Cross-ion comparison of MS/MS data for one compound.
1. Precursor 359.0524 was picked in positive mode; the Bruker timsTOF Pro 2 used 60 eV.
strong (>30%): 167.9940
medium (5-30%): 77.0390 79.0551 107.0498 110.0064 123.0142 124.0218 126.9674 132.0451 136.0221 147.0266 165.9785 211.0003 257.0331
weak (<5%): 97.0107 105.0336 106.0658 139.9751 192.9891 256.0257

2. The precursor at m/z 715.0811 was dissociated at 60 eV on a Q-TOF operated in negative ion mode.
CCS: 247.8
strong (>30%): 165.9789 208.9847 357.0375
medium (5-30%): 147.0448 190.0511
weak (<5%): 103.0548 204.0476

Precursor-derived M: 358.0451 from 359.0524 as [M+H]+; 358.0442 from 715.0811 as [2M-H]-.
1. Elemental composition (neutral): C17H14N2O3S2
2. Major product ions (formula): from the [M+H]+ precursor, 167.9940 C7H6NS2+, 165.9785 C7H4NS2+, 132.0451 C8H6NO+, 79.0551 C6H7+, 77.0390 C6H5+
3. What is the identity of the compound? 3-phenyl-3-{[2-(thiophen-3-yl)-1,3-thiazol-5-yl]formamido}propanoic acid
4. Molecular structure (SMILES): O=C(O)CC(NC(=O)c1cnc(-c2ccsc2)s1)c1ccccc1
